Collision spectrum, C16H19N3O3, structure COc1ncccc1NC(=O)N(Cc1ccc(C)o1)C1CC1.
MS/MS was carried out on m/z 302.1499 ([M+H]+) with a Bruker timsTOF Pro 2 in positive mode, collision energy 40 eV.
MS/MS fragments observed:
mz: 151.0506, int: 100 C7H7N2O2+ / mz: 136.0271, int: 56 C6H4N2O2+ / mz: 123.0557, int: 13 C6H7N2O+ / mz: 119.0245, int: 5 C6H3N2O+ / mz: 95.0608, int: 3 C5H7N2+ / mz: 95.0494, int: 18 C6H7O+ / mz: 92.0373, int: 4 C5H4N2+ / mz: 91.0293, int: 2 C5H3N2+
Collision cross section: 174.8
